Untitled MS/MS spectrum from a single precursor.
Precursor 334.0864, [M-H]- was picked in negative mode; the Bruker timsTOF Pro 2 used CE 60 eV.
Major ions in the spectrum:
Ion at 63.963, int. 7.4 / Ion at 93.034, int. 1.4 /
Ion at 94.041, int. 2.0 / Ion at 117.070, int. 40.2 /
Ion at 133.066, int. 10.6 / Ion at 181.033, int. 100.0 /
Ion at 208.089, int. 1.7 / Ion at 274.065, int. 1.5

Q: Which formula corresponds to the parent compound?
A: C15H17N3O4S
Q: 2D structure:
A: COC(=O)Cn1cc(NS(=O)(=O)c2ccc3c(c2)CCC3)cn1
